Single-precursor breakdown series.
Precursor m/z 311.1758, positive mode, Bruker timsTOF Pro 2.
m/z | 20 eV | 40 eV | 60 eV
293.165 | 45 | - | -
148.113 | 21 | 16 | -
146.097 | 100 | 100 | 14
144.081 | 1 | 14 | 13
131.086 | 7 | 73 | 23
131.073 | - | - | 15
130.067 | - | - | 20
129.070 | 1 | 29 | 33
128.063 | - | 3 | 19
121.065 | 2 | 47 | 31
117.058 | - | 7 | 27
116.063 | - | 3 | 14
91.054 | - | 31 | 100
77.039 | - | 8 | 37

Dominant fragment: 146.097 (C10H12N+) at low energy, 91.054 (C7H7+) at high energy.
adduct: [M+H]+
formula: C19H22N2O2
smiles: CC1Cc2ccccc2CN1C(=O)NCc1cccc(CO)c1
